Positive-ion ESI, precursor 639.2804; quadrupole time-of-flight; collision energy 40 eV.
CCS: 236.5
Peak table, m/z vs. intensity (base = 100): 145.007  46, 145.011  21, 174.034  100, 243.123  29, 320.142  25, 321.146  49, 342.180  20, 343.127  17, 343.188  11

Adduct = [2M+H]+
Formula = C16H21N3O2S
Smiles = c1ccc(C2CCN(S(=O)(=O)c3cnn(C)c3)C2(C)C)cc1
